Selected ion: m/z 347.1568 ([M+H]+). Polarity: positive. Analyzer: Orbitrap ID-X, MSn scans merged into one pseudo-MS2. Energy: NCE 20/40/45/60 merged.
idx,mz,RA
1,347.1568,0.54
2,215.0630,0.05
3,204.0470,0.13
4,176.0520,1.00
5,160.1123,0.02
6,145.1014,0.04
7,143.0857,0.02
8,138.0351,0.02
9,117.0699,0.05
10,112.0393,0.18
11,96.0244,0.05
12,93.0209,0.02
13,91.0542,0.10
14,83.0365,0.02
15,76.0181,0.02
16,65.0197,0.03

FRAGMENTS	215.0630 C9H9F2N2O2+; 117.0699 C9H9+; 91.0542 C7H7+
FORMULA	C19H20F2N2O2
RDBE	10
SMILES	O=C(c1cc(OCC(F)F)ccn1)N1CCC(Cc2ccccc2)C1
